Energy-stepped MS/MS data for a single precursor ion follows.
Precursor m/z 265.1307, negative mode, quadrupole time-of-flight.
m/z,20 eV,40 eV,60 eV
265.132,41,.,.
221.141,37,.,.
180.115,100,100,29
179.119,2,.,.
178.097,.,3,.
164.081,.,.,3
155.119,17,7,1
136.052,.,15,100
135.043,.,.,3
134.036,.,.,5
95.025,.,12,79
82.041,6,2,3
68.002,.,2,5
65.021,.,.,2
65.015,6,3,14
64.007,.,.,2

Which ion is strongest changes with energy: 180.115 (C9H14N3O-) at the low end, 136.052 (C6H6N3O-) at the high end.
Adduct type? [M-H]-
Major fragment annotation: 221.141 C11H17N4O-; 180.115 C9H14N3O-; 155.119 C8H15N2O-; 136.052 C6H6N3O-; 95.025 C4H3N2O-; 65.015 C3HN2-
What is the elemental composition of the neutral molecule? C12H18N4O3
Molecular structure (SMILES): CCC1C(C(=O)Nc2cc(C(=O)O)[nH]n2)CCN1C
